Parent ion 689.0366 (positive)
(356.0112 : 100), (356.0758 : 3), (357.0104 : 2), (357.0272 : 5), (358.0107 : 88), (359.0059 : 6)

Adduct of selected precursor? [2M+Na]+
Assigned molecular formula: C13H12BrN5O
What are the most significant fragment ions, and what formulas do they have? 356.0112 C13H12BrN5NaO+
Instrument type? Bruker timsTOF Pro 2
Energy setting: 20 eV
